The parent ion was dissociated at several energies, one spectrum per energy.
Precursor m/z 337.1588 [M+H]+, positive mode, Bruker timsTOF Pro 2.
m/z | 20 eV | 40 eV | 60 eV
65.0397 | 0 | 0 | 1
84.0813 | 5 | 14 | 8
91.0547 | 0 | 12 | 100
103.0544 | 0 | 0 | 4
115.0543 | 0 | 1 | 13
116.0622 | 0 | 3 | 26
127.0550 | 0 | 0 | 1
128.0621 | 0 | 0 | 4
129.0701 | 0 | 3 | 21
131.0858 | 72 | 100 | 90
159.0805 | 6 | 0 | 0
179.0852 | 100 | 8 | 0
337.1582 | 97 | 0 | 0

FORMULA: C17H24N2O3S
SMILES: CS(=O)(=O)NC1CCN(C(=O)C2CCc3ccccc3C2)CC1
